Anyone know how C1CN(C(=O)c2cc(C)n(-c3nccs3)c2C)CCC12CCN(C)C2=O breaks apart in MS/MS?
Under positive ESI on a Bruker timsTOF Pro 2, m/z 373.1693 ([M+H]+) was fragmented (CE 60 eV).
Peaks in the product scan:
MAJOR (> 30 %): 205.044 [C10H9N2OS+]	177.049 [C9H9N2S+] | MODERATE (5–30 %): 150.038	133.077 [C8H9N2+]	136.023	164.018	162.026 [C8H6N2S+]	125.018	144.069 [C9H8N2+]	176.041 [C9H8N2S+] | MINOR (≤ 5 %): 137.022	131.061 [C8H7N2+]	117.058 [C8H7N+]	92.050 [C6H6N+]	132.069 [C8H8N2+]	175.033 [C9H7N2S+]
Collision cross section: 191.0
